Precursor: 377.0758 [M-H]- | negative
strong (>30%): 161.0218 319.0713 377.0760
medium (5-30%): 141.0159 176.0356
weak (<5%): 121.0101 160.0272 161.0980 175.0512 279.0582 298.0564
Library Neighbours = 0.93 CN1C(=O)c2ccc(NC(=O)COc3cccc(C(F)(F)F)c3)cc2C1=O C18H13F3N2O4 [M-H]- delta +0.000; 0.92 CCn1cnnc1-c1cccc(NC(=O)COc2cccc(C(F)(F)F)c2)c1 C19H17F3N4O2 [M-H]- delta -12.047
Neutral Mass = 378.0827
Candidate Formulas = C9H24ClN6O2PS2 (+0.7 ppm), C18H13F3N2O4 (+0.9 ppm), C11H18F4N4O2S2 (+6.2 ppm); 170 CHNOPSFCl formulas within 10 ppm
Formula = C18H13F3N2O4
Smiles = CN1C(=O)c2ccc(NC(=O)COc3ccc(C(F)(F)F)cc3)cc2C1=O
Instrument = Bruker timsTOF Pro 2
Collision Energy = stepped 20/40/60 eV
Ccs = 187.7
